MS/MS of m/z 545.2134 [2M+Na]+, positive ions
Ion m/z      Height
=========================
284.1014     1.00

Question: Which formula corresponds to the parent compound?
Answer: C13H15N3O3
Question: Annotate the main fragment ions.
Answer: 284.1014 C13H15N3NaO3+
Question: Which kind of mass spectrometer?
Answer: Bruker timsTOF Pro 2
Question: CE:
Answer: stepped 20/40/60 eV
Question: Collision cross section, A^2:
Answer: 249.7
